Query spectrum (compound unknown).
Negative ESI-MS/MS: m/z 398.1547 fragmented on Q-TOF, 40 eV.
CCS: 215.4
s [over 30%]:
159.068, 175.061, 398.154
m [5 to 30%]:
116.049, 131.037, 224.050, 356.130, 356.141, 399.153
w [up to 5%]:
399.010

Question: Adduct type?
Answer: [M-H]-
Question: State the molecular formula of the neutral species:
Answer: C21H25N3O3S
Question: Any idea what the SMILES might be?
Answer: Cc1cccc(N2CCN(S(=O)(=O)c3ccc4c(c3)CCCC(=O)N4)CC2)c1
